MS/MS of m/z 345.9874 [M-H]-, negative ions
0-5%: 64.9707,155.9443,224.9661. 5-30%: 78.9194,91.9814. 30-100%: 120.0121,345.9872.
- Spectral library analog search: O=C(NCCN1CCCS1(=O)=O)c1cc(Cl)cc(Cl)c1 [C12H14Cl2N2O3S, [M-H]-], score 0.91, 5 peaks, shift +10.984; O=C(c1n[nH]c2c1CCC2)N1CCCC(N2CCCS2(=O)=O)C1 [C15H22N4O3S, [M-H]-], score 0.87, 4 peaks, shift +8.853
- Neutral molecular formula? C11H14BrN3O3S
- What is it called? 5-bromo-N-[2-(1,1-dioxo-1lambda6,2-thiazolidin-2-yl)ethyl]pyridine-3-carboxamide
- Give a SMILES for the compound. O=C(NCCN1CCCS1(=O)=O)c1cncc(Br)c1
- Which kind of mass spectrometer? Bruker timsTOF Pro 2
- Collision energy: stepped 20/40/60 eV
- CCS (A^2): 167.6
